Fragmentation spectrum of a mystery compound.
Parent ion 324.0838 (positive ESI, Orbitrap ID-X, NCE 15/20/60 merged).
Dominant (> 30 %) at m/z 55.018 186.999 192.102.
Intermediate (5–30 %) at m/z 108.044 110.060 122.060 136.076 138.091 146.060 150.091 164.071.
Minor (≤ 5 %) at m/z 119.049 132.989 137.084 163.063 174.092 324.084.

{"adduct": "[M+H]+", "neutral_mass": "323.0762", "fragments": "192.102 C11H14NO2+; 186.999 C6H7N2OS2+; 164.071 C9H10NO2+; 122.060 C7H8NO+; 55.018 C3H3O+", "formula": "C14H17N3O2S2", "smiles": "c1cc(OCC)ccc1NC(=O)CCSc1nnc(C)s1"}
